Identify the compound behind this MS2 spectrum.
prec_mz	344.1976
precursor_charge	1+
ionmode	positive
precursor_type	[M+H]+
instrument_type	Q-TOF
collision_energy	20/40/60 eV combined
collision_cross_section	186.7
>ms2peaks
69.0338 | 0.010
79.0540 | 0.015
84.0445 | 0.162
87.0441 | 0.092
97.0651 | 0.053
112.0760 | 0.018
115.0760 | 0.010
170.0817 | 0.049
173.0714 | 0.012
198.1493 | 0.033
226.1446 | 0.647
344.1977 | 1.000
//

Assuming [M+H]+, what neutral mass results? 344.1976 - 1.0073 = 343.1903 Da.
My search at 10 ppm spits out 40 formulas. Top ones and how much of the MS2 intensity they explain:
C16H26FN3O4 -1.2 ppm, 99%
C19H25N3O3 +2.1 ppm, 100%
C17H30NO4P -2.7 ppm, 100%
C18H30ClNO3 -3.2 ppm, 100%
C13H26N7O2P +5.1 ppm, 99%
Equal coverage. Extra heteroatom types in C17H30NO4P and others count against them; C19H25N3O3 stands (+2.1 ppm, RDBE 9).
Product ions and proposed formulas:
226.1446 C12H20NO3+, loss of C7H6N2
170.0817 C8H12NO3+, loss of C11H14N2
97.0651 C6H9O+, loss of C13H17N3O2
87.0441 C4H7O2+, loss of C15H19N3O
84.0445 C4H6NO+, loss of C15H20N2O2
Compound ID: 3-(1H-1,3-benzodiazol-1-yl)-1-{2-methyl-1,9-dioxa-4-azaspiro[5.5]undecan-4-yl}propan-1-one; molecular formula C19H25N3O3; SMILES CC1CN(C(=O)CCn2cnc3ccccc32)CC2(CCOCC2)O1
